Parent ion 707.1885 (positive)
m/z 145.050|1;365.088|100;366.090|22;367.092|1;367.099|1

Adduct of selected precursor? [2M+Na]+
Molecular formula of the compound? C16H14F4N2O2
Instrument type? Bruker timsTOF Pro 2
Which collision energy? 60 eV
Collision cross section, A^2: 242.1
